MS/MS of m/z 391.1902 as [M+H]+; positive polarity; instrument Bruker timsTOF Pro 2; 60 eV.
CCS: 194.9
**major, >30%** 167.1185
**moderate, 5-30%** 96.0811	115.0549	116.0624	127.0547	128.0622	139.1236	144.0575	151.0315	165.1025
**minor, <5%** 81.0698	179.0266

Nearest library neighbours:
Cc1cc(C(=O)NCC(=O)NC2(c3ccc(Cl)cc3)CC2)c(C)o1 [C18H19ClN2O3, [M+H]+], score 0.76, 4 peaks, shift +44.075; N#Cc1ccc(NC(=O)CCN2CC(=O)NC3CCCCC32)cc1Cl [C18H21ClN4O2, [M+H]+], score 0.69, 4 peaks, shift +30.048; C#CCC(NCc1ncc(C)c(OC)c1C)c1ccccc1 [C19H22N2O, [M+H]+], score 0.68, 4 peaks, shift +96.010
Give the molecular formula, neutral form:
C20H27ClN4O2
Assigned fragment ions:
167.1185 C9H15N2O+; 128.0622 C10H8+; 96.0811 C6H10N+
Connectivity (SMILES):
O=C(NCCN1CC2CCCCN2C1=O)C1CNCC1c1ccc(Cl)cc1
